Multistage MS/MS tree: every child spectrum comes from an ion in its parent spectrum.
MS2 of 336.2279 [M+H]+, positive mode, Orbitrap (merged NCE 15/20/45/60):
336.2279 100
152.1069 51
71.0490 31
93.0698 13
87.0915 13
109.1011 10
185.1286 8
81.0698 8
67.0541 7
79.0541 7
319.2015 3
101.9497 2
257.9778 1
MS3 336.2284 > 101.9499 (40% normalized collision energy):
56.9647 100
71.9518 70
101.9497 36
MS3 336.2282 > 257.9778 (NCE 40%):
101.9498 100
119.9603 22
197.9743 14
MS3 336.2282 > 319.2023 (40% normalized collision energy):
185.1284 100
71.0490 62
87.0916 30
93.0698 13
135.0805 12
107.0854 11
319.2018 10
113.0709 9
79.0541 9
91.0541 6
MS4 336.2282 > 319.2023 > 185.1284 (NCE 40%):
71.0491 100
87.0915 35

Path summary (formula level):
C18H30N3O3+ -(H3N)-> C18H27N2O3+ -(C9H10O)-> C9H17N2O2+
Question: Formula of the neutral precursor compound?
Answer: C18H29N3O3
Question: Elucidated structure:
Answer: O=C(CC1CC2CCC(C1)N2)N1CCN(C(=O)C2CCCO2)CC1
